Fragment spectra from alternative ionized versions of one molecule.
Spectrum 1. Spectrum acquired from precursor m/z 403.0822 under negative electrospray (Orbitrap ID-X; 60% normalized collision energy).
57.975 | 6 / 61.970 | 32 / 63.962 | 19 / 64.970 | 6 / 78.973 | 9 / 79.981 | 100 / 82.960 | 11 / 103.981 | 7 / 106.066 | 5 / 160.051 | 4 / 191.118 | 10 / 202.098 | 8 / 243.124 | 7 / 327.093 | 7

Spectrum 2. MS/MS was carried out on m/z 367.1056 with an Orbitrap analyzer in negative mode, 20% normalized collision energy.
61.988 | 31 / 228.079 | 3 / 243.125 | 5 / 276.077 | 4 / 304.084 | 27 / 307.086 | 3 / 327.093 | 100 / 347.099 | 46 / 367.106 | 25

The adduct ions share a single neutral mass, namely 368.1128 from 403.0822 as [M+Cl]-, 368.1129 from 367.1056 as [M-H]-.
- Write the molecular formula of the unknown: C13H19F3N4O3S
- Major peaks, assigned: from the [M-H]- precursor, 347.099 C13H17F2N4O3S-, 327.093 C13H16FN4O3S-
- SMILES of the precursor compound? Cc1nn(CC(F)(F)F)cc1C(=O)N1CCCC(CS(N)(=O)=O)C1
